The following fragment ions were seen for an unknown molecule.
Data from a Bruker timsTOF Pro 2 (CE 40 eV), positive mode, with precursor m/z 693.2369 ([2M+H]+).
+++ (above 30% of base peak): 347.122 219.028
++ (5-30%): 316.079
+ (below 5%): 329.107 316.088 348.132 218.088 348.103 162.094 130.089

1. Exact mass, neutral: 346.1151
2. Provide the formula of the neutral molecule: C18H19FN2O2S
3. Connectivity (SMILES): Cc1sc(C(=O)NC2CCC(=O)N(C)C2)cc1-c1ccc(F)cc1
